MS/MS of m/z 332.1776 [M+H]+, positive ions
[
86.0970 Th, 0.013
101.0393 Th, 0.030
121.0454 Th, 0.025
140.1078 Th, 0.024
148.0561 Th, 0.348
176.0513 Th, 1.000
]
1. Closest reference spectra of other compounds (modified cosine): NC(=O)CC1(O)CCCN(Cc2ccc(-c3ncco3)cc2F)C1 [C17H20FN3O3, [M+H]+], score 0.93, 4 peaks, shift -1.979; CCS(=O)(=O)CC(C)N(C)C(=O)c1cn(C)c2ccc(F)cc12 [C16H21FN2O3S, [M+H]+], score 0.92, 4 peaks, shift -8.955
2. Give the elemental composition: C18H22FN3O2
3. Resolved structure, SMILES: CCCC1(C)C(=O)NCCN1Cc1ccc(-c2ncco2)cc1F
4. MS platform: Bruker timsTOF Pro 2
5. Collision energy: 40 eV
6. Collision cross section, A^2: 180.0
